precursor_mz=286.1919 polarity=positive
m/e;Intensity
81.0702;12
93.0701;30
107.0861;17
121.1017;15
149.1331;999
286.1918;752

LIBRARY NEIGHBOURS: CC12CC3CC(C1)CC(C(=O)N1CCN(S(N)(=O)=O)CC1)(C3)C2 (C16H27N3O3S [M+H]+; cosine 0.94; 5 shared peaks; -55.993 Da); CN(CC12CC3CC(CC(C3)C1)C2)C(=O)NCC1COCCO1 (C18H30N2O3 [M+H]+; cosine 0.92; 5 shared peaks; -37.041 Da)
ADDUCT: [M+H]+
FORMULA: C17H23N3O
GROUPS: amide
SMILES: CN(CC12CC3CC(CC(C3)C1)C2)C(=O)c1cnccn1
NAME: N-[(adamantan-1-yl)methyl]-N-methylpyrazine-2-carboxamide
INSTRUMENT: Bruker timsTOF Pro 2
COLLISION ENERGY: 20 eV
CCS: 168.1
